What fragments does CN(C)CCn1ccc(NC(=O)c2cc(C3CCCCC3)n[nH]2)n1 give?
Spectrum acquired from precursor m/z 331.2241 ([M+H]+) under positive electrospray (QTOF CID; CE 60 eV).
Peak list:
Major:
72.0823 [C4H10N+] 177.1032 [C10H13N2O+]
Moderate:
70.0664 [C4H8N+]
Collision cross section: 189.2
